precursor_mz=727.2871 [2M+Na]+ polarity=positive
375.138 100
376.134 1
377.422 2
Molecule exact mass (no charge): 352.1482
Formula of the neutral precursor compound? C15H21FN6OS
MS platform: Bruker timsTOF Pro 2
Which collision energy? 20 eV
Collision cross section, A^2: 247.8
